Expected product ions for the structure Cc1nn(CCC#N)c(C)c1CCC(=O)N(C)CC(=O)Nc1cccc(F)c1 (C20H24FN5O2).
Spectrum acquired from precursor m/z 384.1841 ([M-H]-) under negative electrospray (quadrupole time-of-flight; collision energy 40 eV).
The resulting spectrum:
30-100%: 110.0416 [C6H5FN-] 181.0781 [C9H10FN2O-]
